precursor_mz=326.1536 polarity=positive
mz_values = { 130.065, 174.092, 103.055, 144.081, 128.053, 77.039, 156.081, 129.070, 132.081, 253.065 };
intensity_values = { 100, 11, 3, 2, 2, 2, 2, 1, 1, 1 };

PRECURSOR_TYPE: [M+H]+. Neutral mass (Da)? 325.1460. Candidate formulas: C15H23N3O3S (+1.0 ppm), C10H24ClN7OS (+3.6 ppm), C11H23N3O8 (-6.7 ppm), C15H20FN3O4 (+7.8 ppm); 36 CHNOPSFCl formulas within 10 ppm. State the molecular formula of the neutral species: C15H23N3O3S. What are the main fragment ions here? 174.092 C11H12NO+; 130.065 C9H8N+. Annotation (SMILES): CC(C)N(C)S(=O)(=O)NC(CO)Cc1c[nH]c2ccccc12. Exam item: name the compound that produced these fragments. {[1-hydroxy-3-(1H-indol-3-yl)propan-2-yl]sulfamoyl}(methyl)(propan-2-yl)amine. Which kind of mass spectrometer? Bruker timsTOF Pro 2. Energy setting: 20/40/60 eV combined. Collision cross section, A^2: 170.7.
